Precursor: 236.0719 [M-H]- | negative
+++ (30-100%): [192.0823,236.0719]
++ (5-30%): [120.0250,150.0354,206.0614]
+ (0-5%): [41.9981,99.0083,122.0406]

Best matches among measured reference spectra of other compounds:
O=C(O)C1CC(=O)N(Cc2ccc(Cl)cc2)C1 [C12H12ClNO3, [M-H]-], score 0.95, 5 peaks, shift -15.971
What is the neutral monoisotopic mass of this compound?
237.0801
Possible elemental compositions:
C15H11NO2 (+0.8 ppm), C8H11N7S (-2.1 ppm), C9H17Cl2N3 (-3.3 ppm), C7H15N3O4S (+3.6 ppm), C12H12FNO3 (-4.0 ppm); 10 CHNOPSFCl formulas within 5 ppm
Molecular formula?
C12H12FNO3
Peak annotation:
206.0614 C11H9FNO2-, 192.0823 C11H11FNO-, 120.0250 C7H3FN-
Neutral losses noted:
CH2O (formaldehyde) to 206.0614, CO2 (carbon dioxide) to 192.0823
What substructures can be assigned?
carboxylic acid; lactam; benzene ring; aryl fluoride
Identify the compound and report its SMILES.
C1(C(=O)O)CC(=O)N(Cc2ccccc2F)C1
Instrument:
Orbitrap ID-X
Energy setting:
merged NCE 20/30
